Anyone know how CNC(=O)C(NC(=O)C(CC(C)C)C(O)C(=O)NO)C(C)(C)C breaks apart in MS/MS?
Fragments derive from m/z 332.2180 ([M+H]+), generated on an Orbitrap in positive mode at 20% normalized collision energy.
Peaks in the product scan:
* 301.176:0.07 C14H25N2O5+
* 273.182:0.08 C13H25N2O4+
* 271.202:0.02 C14H27N2O3+
* 240.160:0.09 C13H22NO3+
* 212.165:0.06 C12H22NO2+
* 145.134:0.02 C7H17N2O+
* 144.102:0.02 C7H14NO2+
* 86.096:1.00 C5H12N+
